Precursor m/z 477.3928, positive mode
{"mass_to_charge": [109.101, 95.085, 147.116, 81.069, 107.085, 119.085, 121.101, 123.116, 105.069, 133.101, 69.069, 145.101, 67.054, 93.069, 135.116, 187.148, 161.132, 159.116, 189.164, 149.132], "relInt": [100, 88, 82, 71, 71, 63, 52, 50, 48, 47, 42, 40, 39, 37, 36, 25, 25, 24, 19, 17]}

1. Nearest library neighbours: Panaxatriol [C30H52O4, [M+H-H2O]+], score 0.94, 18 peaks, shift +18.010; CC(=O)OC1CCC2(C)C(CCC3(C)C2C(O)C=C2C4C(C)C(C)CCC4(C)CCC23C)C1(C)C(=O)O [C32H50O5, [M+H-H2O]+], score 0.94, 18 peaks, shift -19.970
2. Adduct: [M+H]+
3. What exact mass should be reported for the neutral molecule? 476.3866
4. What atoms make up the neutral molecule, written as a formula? C30H52O4
5. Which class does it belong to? Prenol lipids / Triterpenoids
6. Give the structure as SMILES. CC(C)=CCCC(C)(O)C1CCC2(C)C1C(O)CC1C3(C)CCC(O)C(C)(C)C3C(O)CC12C
7. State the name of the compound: Protopanaxatriol
8. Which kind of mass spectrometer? Orbitrap ID-X
9. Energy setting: NCE 60
